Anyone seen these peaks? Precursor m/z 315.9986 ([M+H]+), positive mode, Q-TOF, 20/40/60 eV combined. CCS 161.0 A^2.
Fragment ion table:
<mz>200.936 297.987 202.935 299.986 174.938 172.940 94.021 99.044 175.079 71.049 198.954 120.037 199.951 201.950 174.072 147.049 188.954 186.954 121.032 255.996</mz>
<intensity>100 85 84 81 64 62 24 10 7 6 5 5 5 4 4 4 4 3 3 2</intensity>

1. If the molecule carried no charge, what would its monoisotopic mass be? 314.9906
2. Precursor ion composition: C12H12BrFNO3+
3. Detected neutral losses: H2O (water) to 297.987
4. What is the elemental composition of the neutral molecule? C12H11BrFNO3
5. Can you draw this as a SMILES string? O=C(NC1CC(C(=O)O)C1)c1cc(F)cc(Br)c1
6. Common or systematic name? (1s,3s)-3-(3-bromo-5-fluorobenzamido)cyclobutane-1-carboxylic acid
